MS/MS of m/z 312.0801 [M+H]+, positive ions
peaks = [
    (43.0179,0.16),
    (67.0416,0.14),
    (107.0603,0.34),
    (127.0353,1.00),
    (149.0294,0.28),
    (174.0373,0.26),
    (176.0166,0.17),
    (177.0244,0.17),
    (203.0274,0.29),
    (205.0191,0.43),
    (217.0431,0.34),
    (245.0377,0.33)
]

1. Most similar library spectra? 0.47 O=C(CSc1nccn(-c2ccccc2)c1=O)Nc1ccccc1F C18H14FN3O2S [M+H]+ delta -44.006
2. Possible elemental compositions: C16H13N3O2S (-0.1 ppm), C10H19Cl2N5S (-3.2 ppm), C7H13F4N3O6 (-3.9 ppm), C9H16ClFN5O2P (+4.5 ppm); 30 CHNOPSFCl formulas within 5 ppm
3. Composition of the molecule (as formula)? C16H13N3O2S
4. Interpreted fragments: 245.0377 C12H9N2O2S+; 217.0431 C11H9N2OS+; 203.0274 C10H7N2OS+; 67.0416 C4H5N+
5. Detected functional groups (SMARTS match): furan; thiophene; pyrimidine
6. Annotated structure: Cc1ccc(-c2csc3nc(C)n(-n4cccc4)c(=O)c23)o1
7. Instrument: Orbitrap ID-X
8. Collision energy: NCE 60%
